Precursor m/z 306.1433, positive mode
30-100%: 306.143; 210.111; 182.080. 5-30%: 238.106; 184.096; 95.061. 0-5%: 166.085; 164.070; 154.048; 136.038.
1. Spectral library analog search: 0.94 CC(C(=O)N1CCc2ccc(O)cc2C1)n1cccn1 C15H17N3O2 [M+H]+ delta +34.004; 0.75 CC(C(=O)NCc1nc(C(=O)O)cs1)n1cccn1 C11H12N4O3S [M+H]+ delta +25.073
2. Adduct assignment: [M+H]+
3. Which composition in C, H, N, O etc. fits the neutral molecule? C13H18F3N3O2
4. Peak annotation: 210.111 C9H15F3NO+, 184.096 C7H13F3NO+, 182.080 C7H11F3NO+
5. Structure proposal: CC(C(=O)N1CCC(C(O)C(F)(F)F)CC1)n1cccn1
6. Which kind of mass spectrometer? Bruker timsTOF Pro 2
7. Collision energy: 20/40/60 eV combined
8. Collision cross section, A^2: 165.8
